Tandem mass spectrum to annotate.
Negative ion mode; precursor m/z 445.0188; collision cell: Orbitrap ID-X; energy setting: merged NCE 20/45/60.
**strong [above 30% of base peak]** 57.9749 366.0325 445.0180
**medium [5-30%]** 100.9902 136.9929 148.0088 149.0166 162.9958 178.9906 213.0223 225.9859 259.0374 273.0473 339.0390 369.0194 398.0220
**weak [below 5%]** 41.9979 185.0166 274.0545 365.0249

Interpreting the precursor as [M-H]- gives M = 445.0188 + 1.0073, i.e. 446.0261 Da.
With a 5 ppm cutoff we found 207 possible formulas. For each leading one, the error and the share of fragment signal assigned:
C14H15ClF4N4O2S2 -0.1 ppm, 100%
C15H13F2N4O6PS -0.2 ppm, 100%
C19H15ClN4O3S2 -3.0 ppm, 100%
Rather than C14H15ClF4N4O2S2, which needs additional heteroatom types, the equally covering C19H15ClN4O3S2 is selected (-3.0 ppm, RDBE 14).
Subformula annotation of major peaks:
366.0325 C18H11ClN4OS-, loss of CH3O2S
365.0249 C18H10ClN4OS-, loss of CH4O2S
100.9902 C3H2ClN2-, loss of C16H12N2O3S2
These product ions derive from CS(=O)(=O)c1ccc2nc(NC(=O)c3cccc(Cn4cc(Cl)cn4)c3)sc2c1, molecular formula C19H15ClN4O3S2.
